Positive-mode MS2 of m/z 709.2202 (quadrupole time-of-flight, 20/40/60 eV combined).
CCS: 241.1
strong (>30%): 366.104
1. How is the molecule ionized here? [2M+Na]+
2. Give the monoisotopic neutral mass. 343.1144
3. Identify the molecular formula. C15H16F3N3O3
4. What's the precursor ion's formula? C30H32F6N6NaO6+
